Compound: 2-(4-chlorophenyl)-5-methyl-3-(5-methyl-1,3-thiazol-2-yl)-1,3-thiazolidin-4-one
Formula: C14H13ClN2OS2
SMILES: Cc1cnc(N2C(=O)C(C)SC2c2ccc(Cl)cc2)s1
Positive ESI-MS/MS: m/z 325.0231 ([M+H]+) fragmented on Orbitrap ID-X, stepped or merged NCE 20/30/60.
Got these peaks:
```
237.0247:1000 C11H10ClN2S+
141.0480:693 C6H9N2S+
325.0226:515 C14H14ClN2OS2+
73.0105:181 C3H5S+
143.0273:95 C5H7N2OS+
210.0139:95 C10H9ClNS+
114.0371:76
141.0118:68 C5H5N2OS+
125.0163:30 C5H5N2S+
154.9715:23 C7H4ClS+
44.9794:23 CHS+
```
